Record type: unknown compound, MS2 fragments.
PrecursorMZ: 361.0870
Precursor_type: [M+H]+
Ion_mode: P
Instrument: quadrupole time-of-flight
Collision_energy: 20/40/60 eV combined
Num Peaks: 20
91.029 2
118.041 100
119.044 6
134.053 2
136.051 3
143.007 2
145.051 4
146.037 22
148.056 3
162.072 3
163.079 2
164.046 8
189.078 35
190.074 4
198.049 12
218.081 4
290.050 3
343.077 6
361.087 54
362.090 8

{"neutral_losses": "H2O (water) to 343.077", "formula": "C17H14ClFN4O2", "name": "2-(2-chloro-4-fluorophenyl)-4-{3H-imidazo[4,5-b]pyridine-5-carbonyl}morpholine", "smiles": "O=C(c1ccc2nc[nH]c2n1)N1CCOC(c2ccc(F)cc2Cl)C1"}
